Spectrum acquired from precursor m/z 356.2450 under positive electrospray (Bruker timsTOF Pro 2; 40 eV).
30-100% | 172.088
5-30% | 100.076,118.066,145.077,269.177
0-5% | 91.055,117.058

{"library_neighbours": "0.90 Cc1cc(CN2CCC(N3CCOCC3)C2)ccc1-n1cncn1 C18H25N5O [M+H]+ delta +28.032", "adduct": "[M+H]+", "neutral_mass": "355.2372", "formula": "C20H29N5O", "fragments": "269.177 C16H21N4+, 172.088 C10H10N3+, 118.066 C8H8N+, 100.076 C5H10NO+", "neutral_losses": "C4H9NO (morpholine) to 269.177", "diagnostic_ions": "100.076 = methylene-morpholinium, 91.055 = benzyl/tropylium", "smiles": "c1ncn(-c2ccc(CN3CCCC(CN4CCOCC4)C3)cc2C)n1"}
